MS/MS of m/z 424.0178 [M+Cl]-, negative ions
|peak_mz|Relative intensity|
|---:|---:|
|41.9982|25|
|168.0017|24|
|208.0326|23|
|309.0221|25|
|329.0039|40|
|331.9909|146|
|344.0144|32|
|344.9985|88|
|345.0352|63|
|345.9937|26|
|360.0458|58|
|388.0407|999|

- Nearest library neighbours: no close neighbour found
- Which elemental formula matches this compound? C19H14Cl2FN3O
- Can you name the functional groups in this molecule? lactam, secondary amine, benzene ring, indole, aryl fluoride, aryl chloride
- Can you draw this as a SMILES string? CC1Cc2c([nH]c3cc(Cl)c(F)cc23)C2(N1)C(=O)Nc1ccc(Cl)cc12
- Annotated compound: Cipargamin
- Instrument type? Orbitrap ID-X, MSn scans merged into one pseudo-MS2
- Collision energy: stepped or merged NCE 15/20/40/60
